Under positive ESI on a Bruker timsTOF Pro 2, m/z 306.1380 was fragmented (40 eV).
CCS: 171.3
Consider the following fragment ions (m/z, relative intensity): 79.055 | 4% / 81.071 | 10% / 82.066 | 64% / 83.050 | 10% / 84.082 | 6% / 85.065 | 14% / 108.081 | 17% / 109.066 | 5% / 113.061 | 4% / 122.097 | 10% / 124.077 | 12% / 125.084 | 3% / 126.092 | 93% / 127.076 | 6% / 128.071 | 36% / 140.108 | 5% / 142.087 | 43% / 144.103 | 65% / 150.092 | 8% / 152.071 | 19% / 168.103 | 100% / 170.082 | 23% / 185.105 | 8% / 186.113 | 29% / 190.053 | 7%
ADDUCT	[M+H]+
PRECURSOR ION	C13H24NO5S+
FRAGMENTS	168.103 C9H14NO2+; 144.103 C7H14NO2+; 126.092 C7H12NO+
FORMULA	C13H23NO5S
RDBE	3
SMILES	CC(C)(C)S(=O)(=O)CC(=O)N1CCC(CC(=O)O)CC1
